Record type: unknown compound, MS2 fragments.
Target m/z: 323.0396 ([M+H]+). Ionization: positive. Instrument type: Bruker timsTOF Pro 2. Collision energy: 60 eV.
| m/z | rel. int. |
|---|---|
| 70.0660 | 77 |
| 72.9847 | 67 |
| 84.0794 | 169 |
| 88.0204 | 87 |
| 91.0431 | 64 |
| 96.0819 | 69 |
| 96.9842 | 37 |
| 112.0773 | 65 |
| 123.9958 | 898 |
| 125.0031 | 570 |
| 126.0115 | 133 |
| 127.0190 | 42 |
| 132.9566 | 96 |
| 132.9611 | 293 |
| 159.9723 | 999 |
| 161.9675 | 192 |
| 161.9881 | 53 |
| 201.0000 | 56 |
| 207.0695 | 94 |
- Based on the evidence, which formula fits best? C12H16Cl2N2O2S
- Proposed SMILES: CS(=O)(=O)C1CCCN(Cc2cncc(Cl)c2Cl)C1
